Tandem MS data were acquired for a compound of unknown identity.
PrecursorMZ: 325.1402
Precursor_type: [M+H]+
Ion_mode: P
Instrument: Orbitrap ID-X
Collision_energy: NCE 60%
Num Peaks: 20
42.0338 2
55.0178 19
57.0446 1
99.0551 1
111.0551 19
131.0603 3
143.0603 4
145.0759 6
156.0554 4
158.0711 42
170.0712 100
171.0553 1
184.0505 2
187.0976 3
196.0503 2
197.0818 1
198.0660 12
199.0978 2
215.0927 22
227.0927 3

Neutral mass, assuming [M+H]+: 325.1402 - 1.0073 = 324.1329 Da.
Entry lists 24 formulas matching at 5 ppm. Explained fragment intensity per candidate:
C11H17ClN10 +0.9 ppm, 78%
C8H17F5N6O2 -1.2 ppm, 59%
C16H16N6O2 -1.7 ppm, 100%
C8H18ClFN10O -2.6 ppm, 98%
Coverage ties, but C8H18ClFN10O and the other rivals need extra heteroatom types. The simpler C16H16N6O2 is right (-1.7 ppm; RDBE 12).
Diagnostic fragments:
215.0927 C11H11N4O+, loss of C5H6N2O
198.0660 C11H8N3O+, loss of C5H9N3O
170.0712 C10H8N3+, loss of C6H9N3O2
158.0711 C9H8N3+, loss of C7H9N3O2
145.0759 C9H9N2+, loss of C7H8N4O2
111.0551 C5H7N2O+, loss of C11H10N4O
55.0178 C3H3O+, loss of C13H14N6O
Fragment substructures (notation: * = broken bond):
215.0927 *N1CC(O)=C(c2nc3ccccc3[nH]2)C1=N
198.0660 *CC(O)=C(C(*)=N)c1nc2ccccc2[nH]1
111.0551 *CCc1nc(C)no1
Formula C16H16N6O2 - structure n1c(C)noc1CCN1CC(O)=C(c2nc3ccccc3[nH]2)C1=N.
